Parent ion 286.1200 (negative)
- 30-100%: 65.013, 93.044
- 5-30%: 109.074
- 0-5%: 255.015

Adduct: [M-H]-
Candidate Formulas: C7H19ClFN7O2 (0.0 ppm), C15H17N3O3 (+1.0 ppm), C9H23Cl2N5O (-2.4 ppm); 29 CHNOPSFCl formulas within 10 ppm
Formula: C15H17N3O3
Fragments: 93.044 C5H5N2-; 65.013 C3HN2-
Rdbe: 9
Smiles: CC(C)n1ccc(C(=O)Nc2ccccc2CC(=O)O)n1
Instrument: Bruker timsTOF Pro 2
Collision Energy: 60 eV
Ccs: 258.2
